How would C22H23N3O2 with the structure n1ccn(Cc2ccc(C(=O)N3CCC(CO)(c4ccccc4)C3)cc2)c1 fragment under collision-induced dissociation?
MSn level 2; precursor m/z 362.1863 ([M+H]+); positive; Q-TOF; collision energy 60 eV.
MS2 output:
strong (>30%): 90.047 [C7H6+] 91.055 [C7H7+] 118.042
medium (5-30%): 89.039 [C7H5+] 118.066 [C8H8N+] 144.081 [C10H10N+] 207.108 266.155 [C18H20NO+]
Collision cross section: 201.8
